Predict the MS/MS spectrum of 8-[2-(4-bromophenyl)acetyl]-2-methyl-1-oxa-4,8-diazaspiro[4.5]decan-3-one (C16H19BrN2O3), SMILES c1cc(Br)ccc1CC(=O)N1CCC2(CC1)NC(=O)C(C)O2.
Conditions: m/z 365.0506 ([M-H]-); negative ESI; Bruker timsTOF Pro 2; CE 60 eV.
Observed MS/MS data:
TALL, > 30 %: 78.9200 / 96.0447 [C5H6NO-] / 108.0442 [C6H6NO-] | MEDIUM, 5–30 %: 95.0610 [C5H7N2-] / 97.0775 [C5H9N2-] / 140.0695 [C7H10NO2-] / 169.0951 [C8H13N2O2-]
